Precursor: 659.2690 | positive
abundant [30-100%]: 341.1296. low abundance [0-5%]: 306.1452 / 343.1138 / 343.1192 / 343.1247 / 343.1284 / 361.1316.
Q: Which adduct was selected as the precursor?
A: [2M+Na]+
Q: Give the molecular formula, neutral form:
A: C17H22N2O2S
Q: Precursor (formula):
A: C34H44N4NaO4S2+
Q: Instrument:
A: Bruker timsTOF Pro 2
Q: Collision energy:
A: 40 eV
Q: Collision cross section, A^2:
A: 249.8
